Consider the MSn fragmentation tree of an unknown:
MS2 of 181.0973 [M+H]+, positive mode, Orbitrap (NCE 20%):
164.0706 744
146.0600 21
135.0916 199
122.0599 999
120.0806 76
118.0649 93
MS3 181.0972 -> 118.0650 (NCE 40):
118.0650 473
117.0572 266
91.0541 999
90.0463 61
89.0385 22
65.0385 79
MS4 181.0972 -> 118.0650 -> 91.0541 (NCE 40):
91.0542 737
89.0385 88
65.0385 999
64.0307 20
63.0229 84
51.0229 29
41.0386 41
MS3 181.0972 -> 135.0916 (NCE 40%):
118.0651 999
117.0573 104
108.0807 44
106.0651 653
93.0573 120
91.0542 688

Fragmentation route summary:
C9H13N2O2+ -(CH5NO2)-> C8H8N+ -(CHN)-> C7H7+
C9H13N2O2+ -(CH2O2)-> C8H11N2+
{"formula": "C9H12N2O2", "np_class": "Amino acids and Peptides / Small peptides / Aminoacids", "smiles": "O=C(O)C(N)Cc1ccc(N)cc1", "name": "4-Amino-L-Phenylalanine"}
